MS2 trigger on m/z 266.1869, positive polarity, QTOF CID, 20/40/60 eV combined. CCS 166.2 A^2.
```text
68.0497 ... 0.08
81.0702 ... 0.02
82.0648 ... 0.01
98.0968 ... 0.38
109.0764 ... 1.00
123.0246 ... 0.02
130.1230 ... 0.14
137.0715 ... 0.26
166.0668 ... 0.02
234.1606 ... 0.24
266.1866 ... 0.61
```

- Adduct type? [M+H]+
- So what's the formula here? C14H23N3O2
- Major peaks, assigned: 137.0715 C7H9N2O+; 109.0764 C6H9N2+; 98.0968 C6H12N+
- SMILES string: COC1CCCN(C(=O)Cc2c(C)n[nH]c2C)CC1
